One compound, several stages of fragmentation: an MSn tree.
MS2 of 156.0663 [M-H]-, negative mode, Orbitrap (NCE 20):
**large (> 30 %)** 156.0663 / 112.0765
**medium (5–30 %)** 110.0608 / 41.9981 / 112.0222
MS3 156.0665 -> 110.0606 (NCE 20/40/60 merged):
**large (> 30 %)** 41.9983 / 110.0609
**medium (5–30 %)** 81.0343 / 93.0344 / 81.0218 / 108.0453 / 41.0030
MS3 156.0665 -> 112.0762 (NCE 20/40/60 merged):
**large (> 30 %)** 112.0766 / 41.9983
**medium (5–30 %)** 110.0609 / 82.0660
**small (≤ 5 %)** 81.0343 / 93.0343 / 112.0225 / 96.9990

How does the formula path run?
C7H10NO3- -(CH2O2)-> C6H8NO-
C7H10NO3- -(CO2)-> C6H10NO-
Q: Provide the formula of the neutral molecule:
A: C7H11NO3
Q: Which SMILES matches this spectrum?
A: C1NC(=O)CCC1CC(=O)O
